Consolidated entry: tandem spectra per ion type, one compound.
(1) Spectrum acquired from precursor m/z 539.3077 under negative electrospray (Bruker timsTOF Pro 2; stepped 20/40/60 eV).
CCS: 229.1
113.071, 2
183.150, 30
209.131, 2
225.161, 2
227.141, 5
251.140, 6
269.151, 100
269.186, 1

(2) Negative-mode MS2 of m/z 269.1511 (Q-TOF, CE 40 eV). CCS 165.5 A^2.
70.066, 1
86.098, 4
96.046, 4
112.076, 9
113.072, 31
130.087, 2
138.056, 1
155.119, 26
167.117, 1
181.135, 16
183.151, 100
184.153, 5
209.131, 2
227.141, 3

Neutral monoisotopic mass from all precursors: 270.1575 from 539.3077 as [2M-H]-, 270.1584 from 269.1511 as [M-H]-.
- So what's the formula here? C13H22N2O4
- Give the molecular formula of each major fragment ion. from the [M-H]- precursor, 183.151 C10H19N2O-, 181.135 C10H17N2O-, 155.119 C8H15N2O-, 113.072 C5H9N2O-, 112.076 C6H10NO-
- Best-matching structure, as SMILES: CC(=O)N1CCCC1C(=O)NC(C)(C)CCC(=O)O
